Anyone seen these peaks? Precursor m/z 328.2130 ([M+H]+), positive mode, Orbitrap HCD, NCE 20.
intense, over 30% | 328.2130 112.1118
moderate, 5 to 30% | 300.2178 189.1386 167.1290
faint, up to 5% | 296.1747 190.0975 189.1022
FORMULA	C18H25N5O
SMILES	CCN1CCCC(NC(=O)c2cn(CCc3ccccc3)nn2)C1
